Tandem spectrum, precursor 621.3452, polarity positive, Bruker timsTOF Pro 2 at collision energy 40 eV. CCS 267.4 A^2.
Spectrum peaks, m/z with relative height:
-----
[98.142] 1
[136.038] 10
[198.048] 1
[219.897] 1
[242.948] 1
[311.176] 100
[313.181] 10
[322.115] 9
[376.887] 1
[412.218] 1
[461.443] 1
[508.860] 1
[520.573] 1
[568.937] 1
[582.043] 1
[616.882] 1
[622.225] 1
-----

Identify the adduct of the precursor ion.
[2M+H]+
Neutral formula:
C19H22N2O2
Best-matching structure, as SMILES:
Cc1nc(O)ccc1C(=O)N1CCc2cc(C(C)C)ccc2C1
